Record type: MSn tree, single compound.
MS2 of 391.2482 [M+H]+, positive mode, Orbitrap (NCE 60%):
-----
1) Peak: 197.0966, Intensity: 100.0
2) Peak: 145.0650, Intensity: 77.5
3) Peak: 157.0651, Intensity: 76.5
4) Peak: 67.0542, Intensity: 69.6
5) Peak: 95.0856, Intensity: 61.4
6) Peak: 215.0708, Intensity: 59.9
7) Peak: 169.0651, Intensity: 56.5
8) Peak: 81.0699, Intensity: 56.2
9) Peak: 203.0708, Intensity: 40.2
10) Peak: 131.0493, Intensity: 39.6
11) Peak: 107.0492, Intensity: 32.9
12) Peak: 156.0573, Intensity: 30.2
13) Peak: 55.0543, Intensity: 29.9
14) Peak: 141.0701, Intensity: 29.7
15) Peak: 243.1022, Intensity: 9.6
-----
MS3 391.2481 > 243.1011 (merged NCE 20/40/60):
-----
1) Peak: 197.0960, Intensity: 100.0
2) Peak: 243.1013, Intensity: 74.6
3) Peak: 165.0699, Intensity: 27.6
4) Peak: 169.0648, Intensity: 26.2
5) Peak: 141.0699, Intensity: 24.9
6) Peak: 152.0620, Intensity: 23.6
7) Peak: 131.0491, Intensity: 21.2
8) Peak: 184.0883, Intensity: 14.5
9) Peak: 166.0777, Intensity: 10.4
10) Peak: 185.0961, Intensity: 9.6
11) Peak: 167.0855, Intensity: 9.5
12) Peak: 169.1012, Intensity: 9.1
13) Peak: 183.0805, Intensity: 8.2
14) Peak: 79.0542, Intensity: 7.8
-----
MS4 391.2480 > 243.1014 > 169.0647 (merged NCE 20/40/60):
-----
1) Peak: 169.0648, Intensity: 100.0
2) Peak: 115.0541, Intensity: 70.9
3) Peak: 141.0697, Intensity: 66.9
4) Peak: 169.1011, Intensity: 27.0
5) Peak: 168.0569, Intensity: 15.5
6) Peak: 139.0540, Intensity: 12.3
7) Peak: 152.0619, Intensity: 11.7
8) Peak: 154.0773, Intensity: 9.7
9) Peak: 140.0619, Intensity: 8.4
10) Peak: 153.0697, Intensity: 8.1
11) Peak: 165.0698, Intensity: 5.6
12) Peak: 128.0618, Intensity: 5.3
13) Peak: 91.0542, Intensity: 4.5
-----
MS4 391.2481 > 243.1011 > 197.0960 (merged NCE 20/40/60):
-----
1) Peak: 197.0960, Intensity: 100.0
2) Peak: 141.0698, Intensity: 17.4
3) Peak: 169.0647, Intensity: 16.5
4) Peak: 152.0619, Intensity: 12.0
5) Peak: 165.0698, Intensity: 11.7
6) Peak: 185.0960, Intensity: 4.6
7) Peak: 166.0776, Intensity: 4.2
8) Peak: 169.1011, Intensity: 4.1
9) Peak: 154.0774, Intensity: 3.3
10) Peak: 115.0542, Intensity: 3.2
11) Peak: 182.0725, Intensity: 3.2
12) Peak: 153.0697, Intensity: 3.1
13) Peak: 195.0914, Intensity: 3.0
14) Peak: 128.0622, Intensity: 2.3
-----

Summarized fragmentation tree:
C23H35O5+ -(C8H20O2)-> C15H15O3+ -(C3H6O2)-> C12H9O+
C23H35O5+ -(C8H20O2)-> C15H15O3+ -(CH2O2)-> C14H13O+
- Formula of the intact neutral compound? C23H34O5
- Chemical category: Benzene and substituted derivatives / Phenoxyacetic acid derivatives
- Can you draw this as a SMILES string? CCCCCC(O)CCC1C(O)CC2Cc3c(cccc3OCC(=O)O)CC21
- Compound: Treprostinil
